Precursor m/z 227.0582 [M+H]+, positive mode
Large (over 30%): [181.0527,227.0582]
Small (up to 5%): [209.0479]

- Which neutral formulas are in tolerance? C10H11ClN2O2 (+0.1 ppm), C7H14O6S (-0.8 ppm), C9H11N2O3P (+0.9 ppm), C5H12Cl2N6 (+3.9 ppm); 9 CHNOPSFCl formulas within 5 ppm
- Formula: C10H11ClN2O2
- Which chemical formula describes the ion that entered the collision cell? C10H12ClN2O2+
- Annotate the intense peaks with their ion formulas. 209.0479 C10H10ClN2O+, 181.0527 C9H10ClN2+
- Neutral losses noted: H2O (water) to 209.0479, CH2O2 (formic acid (or H2O + CO)) to 181.0527
- Which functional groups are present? carboxylic acid; pyridine; pyrrolidine; aryl chloride
- Please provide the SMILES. O=C(O)c1ccc(Cl)c(N2CCCC2)n1
- Instrument: Orbitrap ID-X
- Energy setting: NCE 20%
